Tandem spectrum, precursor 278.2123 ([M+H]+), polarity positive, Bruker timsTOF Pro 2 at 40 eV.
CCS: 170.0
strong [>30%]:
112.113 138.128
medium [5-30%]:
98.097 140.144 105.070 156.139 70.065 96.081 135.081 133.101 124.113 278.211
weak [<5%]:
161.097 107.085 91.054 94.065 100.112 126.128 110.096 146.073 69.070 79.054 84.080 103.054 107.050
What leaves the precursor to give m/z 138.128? C8H12O2
Anyone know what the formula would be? C17H27NO2
What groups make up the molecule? alcohol; tertiary amine; benzene ring; piperidine
Structure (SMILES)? Cc1ccc(OCC(O)CN2CCC(C)CC2)cc1C
